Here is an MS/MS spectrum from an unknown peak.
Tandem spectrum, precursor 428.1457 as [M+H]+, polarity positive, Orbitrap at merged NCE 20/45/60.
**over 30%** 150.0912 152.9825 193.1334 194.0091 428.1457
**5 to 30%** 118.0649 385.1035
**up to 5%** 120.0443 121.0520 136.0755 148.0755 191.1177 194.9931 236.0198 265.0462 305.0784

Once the [M+H]+ adduct is accounted for, M = 428.1457 - 1.0073 = 427.1384 Da.
Entry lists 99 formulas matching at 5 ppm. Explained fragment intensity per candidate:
C14H27ClN5O6P -0.8 ppm, 100%
C12H23FN7O7P +0.8 ppm, 100%
C22H25N3O2S2 -0.9 ppm, 99%
C18H22FN3O8 -1.6 ppm, 100%
Product-ion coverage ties C22H25N3O2S2 with C18H22FN3O8; formula assigned as C22H25N3O2S2 (-0.9 ppm, RDBE 12).
Reading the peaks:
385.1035 C20H21N2O2S2+, loss of C2H5N
236.0198 C11H10NOS2+, loss of C11H16N2O
194.0091 C9H8NS2+, loss of C13H18N2O2
193.1334 C11H17N2O+, loss of C11H9NOS2
191.1177 C11H15N2O+, loss of C11H11NOS2
150.0912 C9H12NO+, loss of C13H14N2OS2
121.0520 C7H7NO+, loss of C15H19N2OS2
120.0443 C7H6NO+, loss of C15H20N2OS2
118.0649 C8H8N+, loss of C14H18N2O2S2
Fragment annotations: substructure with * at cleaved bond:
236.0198 *C(=O)CCc1sc(C)nc1-c1cccs1
194.0091 *Cc1sc(C)nc1-c1cccs1
193.1334 *N1CCN(c2ccccc2OC)CC1
191.1177 *N1CCN(c2ccccc2OC)CC1
Correct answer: COc1ccccc1N1CCN(C(=O)CCc2sc(C)nc2-c2cccs2)CC1 with formula C22H25N3O2S2
